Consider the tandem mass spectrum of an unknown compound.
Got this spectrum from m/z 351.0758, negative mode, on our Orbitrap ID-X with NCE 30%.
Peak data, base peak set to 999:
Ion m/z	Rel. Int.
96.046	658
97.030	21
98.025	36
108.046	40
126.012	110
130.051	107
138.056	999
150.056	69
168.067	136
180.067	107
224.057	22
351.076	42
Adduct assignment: [M-H]-. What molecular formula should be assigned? C16H17ClN2O5. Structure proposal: O=C(NC1(C(=O)O)CCOC1)C1CC(=O)N(c2ccccc2Cl)C1.
